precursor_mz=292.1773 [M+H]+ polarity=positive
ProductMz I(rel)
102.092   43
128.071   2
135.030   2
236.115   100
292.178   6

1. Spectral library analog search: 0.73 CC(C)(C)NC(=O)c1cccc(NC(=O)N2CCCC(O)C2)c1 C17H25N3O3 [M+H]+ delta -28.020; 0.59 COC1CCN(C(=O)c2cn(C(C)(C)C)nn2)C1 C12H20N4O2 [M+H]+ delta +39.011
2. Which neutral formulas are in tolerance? C14H21N5O2 (+1.7 ppm), C14H29NOS2 (+3.3 ppm), C13H26ClN3O2 (-4.6 ppm), C9H21F4N5O (+6.2 ppm), C13H25NO6 (+6.3 ppm); 9 CHNOPSFCl formulas within 10 ppm
3. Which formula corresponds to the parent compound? C14H21N5O2
4. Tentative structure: CC1CN(C(=O)Nc2nn(C(C)(C)C)cc2C#N)CCO1
5. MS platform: Bruker timsTOF Pro 2
6. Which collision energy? 20 eV
7. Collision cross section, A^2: 172.6
